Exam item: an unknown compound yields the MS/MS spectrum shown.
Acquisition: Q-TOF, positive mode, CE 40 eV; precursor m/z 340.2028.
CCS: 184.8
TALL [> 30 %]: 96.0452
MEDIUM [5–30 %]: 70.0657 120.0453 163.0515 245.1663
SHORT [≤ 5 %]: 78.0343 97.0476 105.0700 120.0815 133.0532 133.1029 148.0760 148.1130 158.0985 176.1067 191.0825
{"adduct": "[M+H]+", "formula": "C20H25N3O2", "name": "N-(2,6-diethylphenyl)-3-(pyridin-3-yloxy)pyrrolidine-1-carboxamide", "smiles": "CCc1cccc(CC)c1NC(=O)N1CCC(Oc2cccnc2)C1"}
